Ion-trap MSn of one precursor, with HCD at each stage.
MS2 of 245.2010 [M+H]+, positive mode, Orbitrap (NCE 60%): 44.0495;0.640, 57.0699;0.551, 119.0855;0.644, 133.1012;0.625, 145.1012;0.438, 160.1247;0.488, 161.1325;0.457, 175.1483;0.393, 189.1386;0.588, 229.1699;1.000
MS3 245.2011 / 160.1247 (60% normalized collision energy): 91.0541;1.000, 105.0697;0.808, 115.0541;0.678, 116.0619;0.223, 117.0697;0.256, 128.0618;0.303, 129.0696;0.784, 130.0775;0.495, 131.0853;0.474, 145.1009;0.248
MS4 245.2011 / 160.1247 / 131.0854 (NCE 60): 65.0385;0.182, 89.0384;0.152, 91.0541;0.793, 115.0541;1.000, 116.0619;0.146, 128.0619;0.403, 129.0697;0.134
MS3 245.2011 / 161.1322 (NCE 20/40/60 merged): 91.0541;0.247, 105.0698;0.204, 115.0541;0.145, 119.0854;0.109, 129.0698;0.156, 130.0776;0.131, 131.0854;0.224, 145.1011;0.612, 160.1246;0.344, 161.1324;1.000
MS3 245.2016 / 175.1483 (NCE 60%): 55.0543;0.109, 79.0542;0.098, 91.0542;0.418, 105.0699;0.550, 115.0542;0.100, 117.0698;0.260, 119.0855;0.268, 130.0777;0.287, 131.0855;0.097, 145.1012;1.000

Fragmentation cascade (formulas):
C16H25N2+, minus C4H9N2 gives C12H16+, minus C2H5 gives C10H11+
C16H25N2+, minus C4H8N2 gives C12H17+
C16H25N2+, minus C3H6N2 gives C13H19+
Suggest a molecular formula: C16H24N2. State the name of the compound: xylometazoline. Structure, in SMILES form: Cc1cc(C(C)(C)C)cc(C)c1CC1=NCCN1.
